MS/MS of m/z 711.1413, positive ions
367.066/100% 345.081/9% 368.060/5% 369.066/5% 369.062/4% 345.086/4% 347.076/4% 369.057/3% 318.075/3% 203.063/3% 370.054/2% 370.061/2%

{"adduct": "[2M+Na]+", "neutral_mass": "344.0766", "formula": "C16H16N4OS2", "smiles": "Cc1ncsc1C(=O)Nc1nnc(C(C)(C)c2ccccc2)s1", "name": "4-methyl-N-[5-(2-phenylpropan-2-yl)-1,3,4-thiadiazol-2-yl]-1,3-thiazole-5-carboxamide", "instrument": "Bruker timsTOF Pro 2", "collision_energy": "20/40/60 eV combined", "ccs": "258.0"}
